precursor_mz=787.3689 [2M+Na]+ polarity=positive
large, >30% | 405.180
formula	C22H26N2O4
instrument	Bruker timsTOF Pro 2
collision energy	20/40/60 eV combined
ccs	261.9
